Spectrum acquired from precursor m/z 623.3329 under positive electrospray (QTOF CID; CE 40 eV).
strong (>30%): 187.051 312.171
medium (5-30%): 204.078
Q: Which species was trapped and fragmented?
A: [2M+H]+
Q: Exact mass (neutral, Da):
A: 311.1634
Q: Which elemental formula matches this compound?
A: C18H21N3O2
Q: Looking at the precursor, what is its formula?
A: C36H43N6O4+
Q: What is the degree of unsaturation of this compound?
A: 10
Q: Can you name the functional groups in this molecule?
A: amide, benzene ring
Q: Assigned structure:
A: Cc1noc(-c2ccccc2C(=O)NC2CC23CCCCC3)n1
